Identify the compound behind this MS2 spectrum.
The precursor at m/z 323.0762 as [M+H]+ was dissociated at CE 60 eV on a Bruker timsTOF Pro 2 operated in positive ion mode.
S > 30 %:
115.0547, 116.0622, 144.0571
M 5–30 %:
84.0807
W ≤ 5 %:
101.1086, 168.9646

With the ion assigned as [M+H]+, the free molecule has mass 323.0762 - 1.0073 = 322.0689.
Elemental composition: C15H19BrN2O, +2.6 ppm, RDBE 7.
Annotated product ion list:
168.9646 C7H6Br+, loss of C8H14N2O
144.0571 C10H8O+, loss of C5H12BrN2
116.0622 C9H8+, loss of C6H12BrN2O
115.0547 C9H7+, loss of C6H13BrN2O
101.1086 C5H13N2+, loss of C10H7BrO
84.0807 C5H10N+, loss of C10H10BrNO
For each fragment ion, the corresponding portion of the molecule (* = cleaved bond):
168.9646 *C(*)c1ccc(Br)cc1
144.0571 *C(=O)C1CC1c1ccc(*)cc1
116.0622 *c1ccc(C2CC2*)cc1
115.0547 *c1ccc(C2CC2*)cc1
Matched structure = 1-{1-[2-(4-bromophenyl)cyclopropanecarbonyl]pyrrolidin-3-yl}methanamine, C15H19BrN2O, NCC1CCN(C(=O)C2CC2c2ccc(Br)cc2)C1
